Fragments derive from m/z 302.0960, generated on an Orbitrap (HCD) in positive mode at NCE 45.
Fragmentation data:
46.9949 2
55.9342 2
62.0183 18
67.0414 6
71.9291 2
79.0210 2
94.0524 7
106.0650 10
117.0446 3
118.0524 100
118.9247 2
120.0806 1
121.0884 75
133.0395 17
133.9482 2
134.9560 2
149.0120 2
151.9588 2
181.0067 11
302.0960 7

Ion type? [M+H]+. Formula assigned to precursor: C15H16N3O2S+. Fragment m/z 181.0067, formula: C7H5N2O2S+. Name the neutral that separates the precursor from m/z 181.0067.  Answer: C8H11N. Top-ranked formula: C15H15N3O2S. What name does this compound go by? N-(3-ethylphenyl)-1H-pyrrolo[2,3-b]pyridine-3-sulfonamide. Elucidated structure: CCc1cccc(NS(=O)(=O)c2c[nH]c3ncccc23)c1.
